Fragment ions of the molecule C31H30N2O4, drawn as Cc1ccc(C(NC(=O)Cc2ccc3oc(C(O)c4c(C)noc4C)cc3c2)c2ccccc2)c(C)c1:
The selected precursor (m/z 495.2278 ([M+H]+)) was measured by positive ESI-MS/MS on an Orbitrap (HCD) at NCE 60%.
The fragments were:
117.0698, 3% C9H9+; 153.0700, 13%; 165.0700, 35%; 166.0776, 5%; 167.0857, 12%; 178.0782, 3% C14H10+; 179.0858, 5% C14H11+; 180.0936, 100% C14H12+; 193.1013, 4% C15H13+; 195.1170, 85% C15H15+
